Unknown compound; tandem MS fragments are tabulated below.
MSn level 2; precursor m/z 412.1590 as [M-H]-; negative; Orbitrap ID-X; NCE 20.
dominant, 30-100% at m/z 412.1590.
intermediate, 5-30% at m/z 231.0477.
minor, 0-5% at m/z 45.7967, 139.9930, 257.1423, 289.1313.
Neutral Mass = 413.1661
Precursor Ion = C23H26NO4S-
Fragments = 231.0477 C13H11O2S-
Formula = C23H27NO4S
Rdbe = 11
Groups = amide, sulfone, benzene ring
Smiles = O=C(NCC1(C)CCOC1C1CC1)c1cccc(S(=O)(=O)Cc2ccccc2)c1
